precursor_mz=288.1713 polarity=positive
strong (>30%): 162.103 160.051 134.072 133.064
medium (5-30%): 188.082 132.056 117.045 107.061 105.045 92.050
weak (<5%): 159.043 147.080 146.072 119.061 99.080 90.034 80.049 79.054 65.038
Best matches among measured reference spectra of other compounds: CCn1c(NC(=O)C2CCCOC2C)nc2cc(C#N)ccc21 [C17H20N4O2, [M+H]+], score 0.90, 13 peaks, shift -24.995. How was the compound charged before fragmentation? [M+H]+. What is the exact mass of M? 287.1634. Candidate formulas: C8H23ClFN7O (+1.3 ppm), C16H21N3O2 (+2.3 ppm), C13H25N3O2S (-9.5 ppm); 14 CHNOPSFCl formulas within 10 ppm. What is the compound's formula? C16H21N3O2. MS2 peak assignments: 162.103 C9H12N3+; 160.051 C8H6N3O+; 134.072 C7H8N3+; 132.056 C7H6N3+; 92.050 C6H6N+. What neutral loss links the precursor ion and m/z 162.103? C7H10O2. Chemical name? N-(1-ethyl-1H-1,3-benzodiazol-2-yl)-2-methyloxane-3-carboxamide. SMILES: c12ccccc1nc(NC(=O)C1CCCOC1C)n2CC. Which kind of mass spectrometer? Bruker timsTOF Pro 2. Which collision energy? 60 eV. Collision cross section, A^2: 166.4.
